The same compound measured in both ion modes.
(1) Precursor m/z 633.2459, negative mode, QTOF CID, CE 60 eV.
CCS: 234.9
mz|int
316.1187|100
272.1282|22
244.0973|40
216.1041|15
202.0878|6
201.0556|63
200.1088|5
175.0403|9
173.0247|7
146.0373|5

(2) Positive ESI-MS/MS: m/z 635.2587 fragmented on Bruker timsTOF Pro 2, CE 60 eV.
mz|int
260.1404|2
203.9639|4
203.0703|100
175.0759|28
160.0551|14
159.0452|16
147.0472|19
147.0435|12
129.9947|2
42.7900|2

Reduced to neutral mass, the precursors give 317.1266 from 633.2459 as [2M-H]-; 317.1257 from 635.2587 as [2M+H]+.
Formula	C17H19NO5
Fragments	from the [2M+H]+ precursor, 203.0703 C12H11O3+, 175.0759 C11H11O2+, 159.0452 C10H7O2+, 147.0435 C9H7O2+
Smiles	C1C(C(=O)N2CCCC2C(=O)O)C1c1ccc2c(c1)OCCO2
